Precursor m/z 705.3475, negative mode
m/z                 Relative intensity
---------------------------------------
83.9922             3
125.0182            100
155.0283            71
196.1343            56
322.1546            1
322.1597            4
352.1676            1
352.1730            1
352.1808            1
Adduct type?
[2M-H]-
Anyone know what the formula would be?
C17H27N3O3S
Which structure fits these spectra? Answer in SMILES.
CC1CC(C)(C)CC(CO)(NC(=O)Nc2nc3c(s2)COCC3)C1
Identified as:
1-[1-(hydroxymethyl)-3,3,5-trimethylcyclohexyl]-3-{4H,6H,7H-pyrano[4,3-d][1,3]thiazol-2-yl}urea
MS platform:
Bruker timsTOF Pro 2
CE:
60 eV
CCS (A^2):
259.7
